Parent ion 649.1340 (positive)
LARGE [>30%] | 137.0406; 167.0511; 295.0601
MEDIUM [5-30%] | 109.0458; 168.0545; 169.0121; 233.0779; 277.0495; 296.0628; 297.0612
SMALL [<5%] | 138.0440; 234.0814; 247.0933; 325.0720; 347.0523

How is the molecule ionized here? [2M+H]+
So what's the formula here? C16H14F2O3S
Can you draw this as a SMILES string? O=S(Cc1ccccc1F)Cc1cc(F)cc2c1OCOC2
So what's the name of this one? 6-fluoro-8-{[(2-fluorophenyl)methanesulfinyl]methyl}-2,4-dihydro-1,3-benzodioxine
Which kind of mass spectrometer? Bruker timsTOF Pro 2
Which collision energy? 40 eV
Collision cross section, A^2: 233.5
